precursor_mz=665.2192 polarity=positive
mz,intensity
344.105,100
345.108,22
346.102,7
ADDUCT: [2M+Na]+
FORMULA: C15H19N3O3S
PRECURSOR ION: C30H38N6NaO6S2+
INSTRUMENT: Bruker timsTOF Pro 2
COLLISION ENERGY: 20 eV
CCS: 262.5
